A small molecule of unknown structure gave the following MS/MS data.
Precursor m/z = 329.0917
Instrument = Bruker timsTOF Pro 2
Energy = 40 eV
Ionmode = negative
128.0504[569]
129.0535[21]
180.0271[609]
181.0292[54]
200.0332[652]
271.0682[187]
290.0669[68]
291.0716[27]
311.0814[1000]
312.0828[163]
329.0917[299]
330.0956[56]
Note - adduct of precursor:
[M-H]-
Uncharged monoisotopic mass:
330.0980
Best-matching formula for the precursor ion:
C18H12F3N2O-
Annotated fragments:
311.0814 C18H10F3N2-, 200.0332 C9H5F3NO-, 180.0271 C9H4F2NO-
Which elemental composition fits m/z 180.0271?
C9H4F2NO-
What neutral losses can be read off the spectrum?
H2O (water) to 311.0814
Neutral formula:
C18H13F3N2O
Determine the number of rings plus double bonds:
12
Structural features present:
amide; benzene ring; pyridine; trifluoromethyl
Structure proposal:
Cc1ccc(C(F)(F)F)cc1NC(=O)c1ccc2ncccc2c1
